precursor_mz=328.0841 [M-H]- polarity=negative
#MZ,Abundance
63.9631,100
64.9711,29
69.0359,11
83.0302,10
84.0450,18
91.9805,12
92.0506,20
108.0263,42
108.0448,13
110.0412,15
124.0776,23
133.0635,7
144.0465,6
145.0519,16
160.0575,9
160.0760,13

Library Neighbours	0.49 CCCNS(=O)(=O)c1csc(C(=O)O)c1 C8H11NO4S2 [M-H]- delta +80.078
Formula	C12H18F3NO4S
Fragments	110.0412 C6H5FN-; 64.9711 HO2S-; 63.9631 O2S-
Smiles	C1(CS(=O)(=O)NCC2CC(C(F)(F)F)C2)(C(=O)OC)CC1
Instrument	Bruker timsTOF Pro 2
Collision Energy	60 eV
Ccs	171.1
